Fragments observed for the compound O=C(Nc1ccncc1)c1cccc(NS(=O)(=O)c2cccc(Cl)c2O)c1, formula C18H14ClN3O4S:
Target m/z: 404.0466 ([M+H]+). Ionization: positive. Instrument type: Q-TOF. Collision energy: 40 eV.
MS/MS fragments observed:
strong (>30%): 96.045 120.045 [C7H6NO+] 214.098 [C12H12N3O+]
medium (5-30%): 92.050 [C6H6N+] 213.090
weak (<5%): 309.994 [C13H9ClNO4S+]
